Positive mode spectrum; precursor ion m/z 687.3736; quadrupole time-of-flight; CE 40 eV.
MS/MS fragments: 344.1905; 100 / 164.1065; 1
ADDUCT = [2M+H]+
FORMULA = C18H25N5S
SMILES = c1sc(C2CCCCC2)nc1CN1CCn2c(nnc2C2CC2)C1
